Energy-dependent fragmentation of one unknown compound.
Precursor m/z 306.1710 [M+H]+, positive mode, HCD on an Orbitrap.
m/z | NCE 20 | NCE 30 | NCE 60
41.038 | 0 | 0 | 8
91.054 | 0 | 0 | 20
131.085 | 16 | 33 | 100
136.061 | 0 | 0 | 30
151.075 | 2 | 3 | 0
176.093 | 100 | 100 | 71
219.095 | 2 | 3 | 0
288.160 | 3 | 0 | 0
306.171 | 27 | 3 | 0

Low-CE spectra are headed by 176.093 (C8H10N5+); high-CE spectra are headed by 131.085 (C10H11+).
- Formula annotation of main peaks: 176.093 C8H10N5+, 136.061 C5H6N5+, 131.085 C10H11+, 91.054 C7H7+
- What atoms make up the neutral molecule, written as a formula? C18H19N5
- Identify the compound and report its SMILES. c1ccc2c(c1)CCCC2Nc1ncnc2c1ncn2C1CC1
